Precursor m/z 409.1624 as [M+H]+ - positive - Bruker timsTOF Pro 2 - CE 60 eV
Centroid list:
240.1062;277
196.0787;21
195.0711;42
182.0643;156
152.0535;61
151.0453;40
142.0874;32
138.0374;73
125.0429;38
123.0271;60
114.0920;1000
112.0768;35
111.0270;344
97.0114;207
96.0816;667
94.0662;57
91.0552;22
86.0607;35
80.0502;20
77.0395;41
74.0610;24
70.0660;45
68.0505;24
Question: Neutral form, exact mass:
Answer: 408.1541
Question: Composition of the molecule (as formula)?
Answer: C20H28N2O3S2
Question: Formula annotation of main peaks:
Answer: 240.1062 C12H18NO2S+, 114.0920 C6H12NO+, 111.0270 C6H7S+, 97.0114 C5H5S+, 96.0816 C6H10N+
Question: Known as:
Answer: 1,4-bis[2-(thiophen-3-yl)morpholin-4-yl]butan-2-ol
Question: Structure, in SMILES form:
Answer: C1C(c2ccsc2)OCCN1CC(O)CCN1CCOC(c2ccsc2)C1
